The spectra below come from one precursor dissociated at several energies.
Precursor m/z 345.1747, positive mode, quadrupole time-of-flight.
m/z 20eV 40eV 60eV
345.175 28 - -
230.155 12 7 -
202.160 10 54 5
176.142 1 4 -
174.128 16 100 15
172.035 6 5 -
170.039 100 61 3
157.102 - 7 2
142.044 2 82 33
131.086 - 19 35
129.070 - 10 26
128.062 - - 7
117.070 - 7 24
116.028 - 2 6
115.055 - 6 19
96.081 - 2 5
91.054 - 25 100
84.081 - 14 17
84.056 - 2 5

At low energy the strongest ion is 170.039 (C6H8N3OS+), but at high energy 91.054 (C7H7+) outgrows it.
1. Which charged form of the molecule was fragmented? [M+H]+
2. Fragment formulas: 230.155 C15H20NO+, 202.160 C14H20N+, 174.128 C12H16N+, 170.039 C6H8N3OS+, 142.044 C5H8N3S+, 131.086 C10H11+, 129.070 C10H9+, 117.070 C9H9+
3. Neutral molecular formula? C18H24N4OS
4. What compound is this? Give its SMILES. CC(Sc1nncn1C)C(=O)N1CCCCC1Cc1ccccc1
